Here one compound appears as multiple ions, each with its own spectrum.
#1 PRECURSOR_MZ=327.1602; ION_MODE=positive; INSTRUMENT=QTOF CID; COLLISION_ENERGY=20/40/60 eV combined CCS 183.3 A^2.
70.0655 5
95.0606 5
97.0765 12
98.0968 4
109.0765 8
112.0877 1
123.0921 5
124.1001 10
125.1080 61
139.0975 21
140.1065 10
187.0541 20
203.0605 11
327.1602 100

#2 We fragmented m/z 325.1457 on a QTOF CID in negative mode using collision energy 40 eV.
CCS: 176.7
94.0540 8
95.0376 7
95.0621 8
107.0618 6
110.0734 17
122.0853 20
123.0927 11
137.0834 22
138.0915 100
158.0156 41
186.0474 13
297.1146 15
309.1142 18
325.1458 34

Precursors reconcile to 326.1529 from 327.1602 as [M+H]+; 326.1530 from 325.1457 as [M-H]-.
formula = C13H22N6O2S
fragments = from the [M-H]- precursor, 309.1142 C12H17N6O2S-, 297.1146 C11H17N6O2S-, 137.0834 C6H9N4-, 122.0853 C7H10N2-, 110.0734 C5H8N3-
smiles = CCn1nc(C)c(S(=O)(=O)Nc2nc(C(C)C)nn2C)c1C
